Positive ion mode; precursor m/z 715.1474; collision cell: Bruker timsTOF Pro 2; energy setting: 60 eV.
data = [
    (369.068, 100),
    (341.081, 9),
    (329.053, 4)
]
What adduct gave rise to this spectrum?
[2M+Na]+
Molecule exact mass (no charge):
346.0799
Which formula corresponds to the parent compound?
C14H16F2N2O4S
